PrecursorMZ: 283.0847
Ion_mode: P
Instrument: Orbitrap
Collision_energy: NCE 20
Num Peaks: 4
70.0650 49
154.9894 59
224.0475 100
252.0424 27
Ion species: [M+H]+. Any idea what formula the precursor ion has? C13H16ClN2O3+. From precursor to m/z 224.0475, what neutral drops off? C2H5NO. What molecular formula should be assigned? C13H15ClN2O3. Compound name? 1-(3-chloro-4-hydroxybenzoyl)-N-methylpyrrolidine-2-carboxamide. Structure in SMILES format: C1CCN(C(=O)c2ccc(O)c(Cl)c2)C1C(=O)NC.
